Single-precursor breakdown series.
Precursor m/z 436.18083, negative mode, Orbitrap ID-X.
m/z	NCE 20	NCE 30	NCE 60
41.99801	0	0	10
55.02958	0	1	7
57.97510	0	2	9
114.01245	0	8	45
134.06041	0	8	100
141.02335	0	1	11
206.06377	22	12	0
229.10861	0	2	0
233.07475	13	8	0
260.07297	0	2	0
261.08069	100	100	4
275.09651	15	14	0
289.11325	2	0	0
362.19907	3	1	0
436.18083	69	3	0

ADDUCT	[M-H]-
FORMULA	C23H27N5O2S
SMILES	CCc1cccc(C)c1NC(=O)CSc1nnc(CNC(=O)c2cccc(C)c2)n1C
